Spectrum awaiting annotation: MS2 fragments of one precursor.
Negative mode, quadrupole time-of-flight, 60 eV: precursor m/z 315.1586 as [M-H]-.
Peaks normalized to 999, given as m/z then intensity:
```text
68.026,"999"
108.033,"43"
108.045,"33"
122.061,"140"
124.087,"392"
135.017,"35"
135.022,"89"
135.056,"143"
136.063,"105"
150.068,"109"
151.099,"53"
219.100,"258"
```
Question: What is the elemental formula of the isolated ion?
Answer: C15H19N6O2-
Question: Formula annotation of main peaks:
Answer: 135.056 C7H7N2O-; 124.087 C6H10N3-; 122.061 C7H8NO-; 108.045 C6H6NO-; 68.026 C2H2N3-
Question: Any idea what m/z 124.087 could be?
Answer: C6H10N3-
Question: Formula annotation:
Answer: C15H20N6O2
Question: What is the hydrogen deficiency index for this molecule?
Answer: 9
Question: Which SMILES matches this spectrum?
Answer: O=C(Nc1noc2c1CCCC2)N1CCC(n2cncn2)CC1
Question: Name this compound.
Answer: N-(4,5,6,7-tetrahydro-1,2-benzoxazol-3-yl)-4-(1H-1,2,4-triazol-1-yl)piperidine-1-carboxamide
